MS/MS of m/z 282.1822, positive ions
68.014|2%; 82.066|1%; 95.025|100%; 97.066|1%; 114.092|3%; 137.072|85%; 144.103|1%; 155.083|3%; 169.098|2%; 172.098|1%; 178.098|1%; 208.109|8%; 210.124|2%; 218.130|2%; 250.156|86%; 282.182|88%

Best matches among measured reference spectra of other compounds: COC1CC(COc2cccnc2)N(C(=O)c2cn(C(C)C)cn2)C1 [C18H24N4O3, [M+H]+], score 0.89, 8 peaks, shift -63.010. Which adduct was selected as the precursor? [M+H]+. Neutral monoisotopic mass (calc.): 281.1739. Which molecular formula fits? C14H23N3O3. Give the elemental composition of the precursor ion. C14H24N3O3+. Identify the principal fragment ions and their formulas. 250.156 C13H20N3O2+, 208.109 C10H14N3O2+, 137.072 C7H9N2O+, 95.025 C4H3N2O+. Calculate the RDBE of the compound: 5. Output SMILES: C1(COC)CC(OC)CN1C(=O)c1cn(C(C)C)cn1. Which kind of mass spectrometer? Bruker timsTOF Pro 2. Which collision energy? 20/40/60 eV combined. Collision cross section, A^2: 167.2.
